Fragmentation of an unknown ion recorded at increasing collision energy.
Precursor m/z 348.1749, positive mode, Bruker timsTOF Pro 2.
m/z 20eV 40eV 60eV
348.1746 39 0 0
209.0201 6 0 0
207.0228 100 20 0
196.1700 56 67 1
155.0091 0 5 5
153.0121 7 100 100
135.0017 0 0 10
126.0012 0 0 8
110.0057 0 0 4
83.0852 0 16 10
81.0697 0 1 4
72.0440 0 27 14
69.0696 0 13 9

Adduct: [M+H]+
Fragments: 196.1700 C12H22NO+, 153.0121 C6H5N2OS+, 135.0017 C6H3N2S+, 83.0852 C6H11+, 72.0440 C3H6NO+, 69.0696 C5H9+
Formula: C18H25N3O2S
Smiles: C1(CNC(=O)CCn2cnc3sccc3c2=O)CCCCCCC1
Name: N-(cyclooctylmethyl)-3-{4-oxo-3H,4H-thieno[2,3-d]pyrimidin-3-yl}propanamide
